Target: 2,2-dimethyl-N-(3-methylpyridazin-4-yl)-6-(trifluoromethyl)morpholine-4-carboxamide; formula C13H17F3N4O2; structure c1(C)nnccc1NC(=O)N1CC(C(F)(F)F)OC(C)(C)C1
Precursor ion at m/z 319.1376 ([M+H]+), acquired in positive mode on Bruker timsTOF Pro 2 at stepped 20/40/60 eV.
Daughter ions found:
(136.0511 100%)
(319.1387 31%)
(156.0271 11%)
(111.0558 6%)
(74.0044 4%)
(108.0563 2%)
(184.0950 2%)
